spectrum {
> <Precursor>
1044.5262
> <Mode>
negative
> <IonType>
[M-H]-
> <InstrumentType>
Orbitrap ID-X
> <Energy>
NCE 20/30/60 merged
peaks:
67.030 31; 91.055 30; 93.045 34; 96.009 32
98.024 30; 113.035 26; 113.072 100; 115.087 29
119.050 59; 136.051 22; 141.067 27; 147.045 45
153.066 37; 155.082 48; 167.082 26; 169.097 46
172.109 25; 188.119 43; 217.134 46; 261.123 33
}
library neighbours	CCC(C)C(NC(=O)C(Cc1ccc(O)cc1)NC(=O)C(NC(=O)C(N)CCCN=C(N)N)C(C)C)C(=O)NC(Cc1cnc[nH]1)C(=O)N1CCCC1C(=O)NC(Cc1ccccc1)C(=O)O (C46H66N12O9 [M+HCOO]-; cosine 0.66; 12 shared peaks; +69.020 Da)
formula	C50H71N13O12
precursor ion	C50H70N13O12-
fragments	261.123 C14H17N2O3-, 217.134 C13H17N2O-, 147.045 C9H7O2-, 119.050 C8H7O-, 98.024 C4H4NO2-, 96.009 C4H2NO2-, 91.055 C7H7-, 67.030 C3H3N2-
smiles	CCC(C)C(NC(=O)C(Cc1ccc(O)cc1)NC(=O)C(NC(=O)C(CCCN=C(N)N)NC(=O)C(N)CC(=O)O)C(C)C)C(=O)NC(Cc1cnc[nH]1)C(=O)N1CCCC1C(=O)NC(Cc1ccccc1)C(=O)O
name	Angiotensin ii
